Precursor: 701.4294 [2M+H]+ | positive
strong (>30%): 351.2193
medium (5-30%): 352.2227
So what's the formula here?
C21H26N4O
What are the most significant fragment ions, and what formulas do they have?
351.2193 C21H27N4O+
What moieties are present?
amide, benzene ring, indole, piperidine, pyrazole
Structural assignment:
CC(C)(C)c1ccc2cc(C(=O)N3CCC(c4ccn[nH]4)CC3)[nH]c2c1
Instrument:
Bruker timsTOF Pro 2
Energy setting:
20 eV
Collision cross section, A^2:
266.4
